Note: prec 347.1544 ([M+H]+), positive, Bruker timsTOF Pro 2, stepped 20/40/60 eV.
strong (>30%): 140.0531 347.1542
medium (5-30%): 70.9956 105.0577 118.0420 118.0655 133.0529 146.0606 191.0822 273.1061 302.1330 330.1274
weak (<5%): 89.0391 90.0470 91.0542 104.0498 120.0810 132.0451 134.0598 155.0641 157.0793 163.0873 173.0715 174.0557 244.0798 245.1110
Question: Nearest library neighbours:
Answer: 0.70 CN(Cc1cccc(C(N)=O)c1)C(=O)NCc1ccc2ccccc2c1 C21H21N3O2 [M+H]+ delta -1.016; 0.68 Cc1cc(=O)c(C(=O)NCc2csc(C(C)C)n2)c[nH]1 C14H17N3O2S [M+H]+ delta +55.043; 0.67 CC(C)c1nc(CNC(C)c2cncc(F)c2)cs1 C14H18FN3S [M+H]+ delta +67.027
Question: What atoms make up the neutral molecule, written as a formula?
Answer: C17H22N4O2S
Question: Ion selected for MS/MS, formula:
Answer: C17H23N4O2S+
Question: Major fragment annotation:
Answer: 330.1274 C17H20N3O2S+, 273.1061 C15H17N2OS+, 140.0531 C7H10NS+
Question: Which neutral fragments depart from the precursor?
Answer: H3N (ammonia) to 330.1274
Question: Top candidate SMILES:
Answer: CC(C)c1nc(CNCc2ccc(C(=O)NCC(N)=O)cc2)cs1
